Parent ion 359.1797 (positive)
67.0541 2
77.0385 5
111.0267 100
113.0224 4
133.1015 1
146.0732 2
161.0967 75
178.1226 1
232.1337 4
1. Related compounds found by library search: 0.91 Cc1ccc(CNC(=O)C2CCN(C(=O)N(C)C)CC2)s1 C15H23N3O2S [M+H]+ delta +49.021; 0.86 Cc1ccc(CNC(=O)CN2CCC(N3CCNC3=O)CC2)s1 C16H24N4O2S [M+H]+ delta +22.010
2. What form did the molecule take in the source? [M+H]+
3. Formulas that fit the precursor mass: C15H29F2O5P (+1.0 ppm), C10H27N6O6P (-1.5 ppm), C20H26N2O2S (+2.6 ppm), C15H26F4N2OS (+6.2 ppm); 67 CHNOPSFCl formulas within 10 ppm
4. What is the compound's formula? C20H26N2O2S
5. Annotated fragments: 232.1337 C14H18NO2+, 161.0967 C11H13O+, 111.0267 C6H7S+, 77.0385 C6H5+
6. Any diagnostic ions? 77.0385 = phenyl
7. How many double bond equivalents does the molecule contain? 9
8. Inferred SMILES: CC(NC(=O)CCNC(=O)c1ccc(C(C)(C)C)cc1)c1cccs1
9. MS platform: Bruker timsTOF Pro 2
10. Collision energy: 40 eV
11. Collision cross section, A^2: 200.8
